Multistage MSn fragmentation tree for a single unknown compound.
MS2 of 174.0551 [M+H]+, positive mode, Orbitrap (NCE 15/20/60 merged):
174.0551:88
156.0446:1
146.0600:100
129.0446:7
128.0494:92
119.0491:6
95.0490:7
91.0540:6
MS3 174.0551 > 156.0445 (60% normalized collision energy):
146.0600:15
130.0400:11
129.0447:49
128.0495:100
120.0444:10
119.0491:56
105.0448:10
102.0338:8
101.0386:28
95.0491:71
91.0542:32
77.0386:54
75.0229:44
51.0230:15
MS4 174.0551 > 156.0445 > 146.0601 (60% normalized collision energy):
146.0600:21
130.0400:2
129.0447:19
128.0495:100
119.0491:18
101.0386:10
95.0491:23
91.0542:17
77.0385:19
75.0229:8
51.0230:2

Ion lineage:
C10H8NO2+ -(H2O)-> C10H6NO+
Formula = C10H7NO2
Class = Organoheterocyclic compounds > Quinolines and derivatives > Quinoline carboxylic acids
Smiles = O=C(O)c1ccc2ccccc2n1
Name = Quinoline-2-carboxylic acid
